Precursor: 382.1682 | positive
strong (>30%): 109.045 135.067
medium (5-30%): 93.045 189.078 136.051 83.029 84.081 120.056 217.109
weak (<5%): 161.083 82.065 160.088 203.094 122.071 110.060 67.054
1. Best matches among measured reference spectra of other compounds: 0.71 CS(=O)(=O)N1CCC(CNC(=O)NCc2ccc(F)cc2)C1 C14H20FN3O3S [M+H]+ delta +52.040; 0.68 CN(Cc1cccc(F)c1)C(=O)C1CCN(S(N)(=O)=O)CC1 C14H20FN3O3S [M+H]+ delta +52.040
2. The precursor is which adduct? [M+H]+
3. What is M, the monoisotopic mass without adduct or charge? 381.1601
4. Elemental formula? C20H20FN5O2
5. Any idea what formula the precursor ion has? C20H21FN5O2+
6. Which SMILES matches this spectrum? Cc1ccnc(-c2noc(C3CCCN(C(=O)Cc4ccc(F)cc4)C3)n2)n1
7. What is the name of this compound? 2-(4-fluorophenyl)-1-{3-[3-(4-methylpyrimidin-2-yl)-1,2,4-oxadiazol-5-yl]piperidin-1-yl}ethan-1-one
8. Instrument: Bruker timsTOF Pro 2
9. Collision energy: 60 eV
10. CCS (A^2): 174.5
